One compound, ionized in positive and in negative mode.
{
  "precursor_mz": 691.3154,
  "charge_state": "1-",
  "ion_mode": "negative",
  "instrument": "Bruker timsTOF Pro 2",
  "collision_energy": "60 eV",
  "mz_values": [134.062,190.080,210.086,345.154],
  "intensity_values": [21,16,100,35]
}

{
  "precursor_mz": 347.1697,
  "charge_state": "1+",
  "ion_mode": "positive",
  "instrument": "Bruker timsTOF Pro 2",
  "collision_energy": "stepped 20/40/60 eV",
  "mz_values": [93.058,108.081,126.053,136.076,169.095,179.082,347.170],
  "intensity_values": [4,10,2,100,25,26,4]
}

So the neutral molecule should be 346.1613 from 691.3154 as [2M-H]-; 346.1624 from 347.1697 as [M+H]+.
Chemical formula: C15H21F3N4O2
Key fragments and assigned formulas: from the [M+H]+ precursor, 179.082 C9H11N2O2+; 169.095 C6H12F3N2+; 136.076 C8H10NO+; 108.081 C7H10N+
Write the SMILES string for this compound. Cc1cc(C)c(CNC(=O)N2CCN(CC(F)(F)F)CC2)c(=O)[nH]1
